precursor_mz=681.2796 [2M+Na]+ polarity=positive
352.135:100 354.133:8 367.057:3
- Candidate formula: C19H23NO2S
- Annotate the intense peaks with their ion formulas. 352.135 C19H23NNaO2S+
- MS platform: Bruker timsTOF Pro 2
- Which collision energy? 40 eV
- Collision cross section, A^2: 252.4
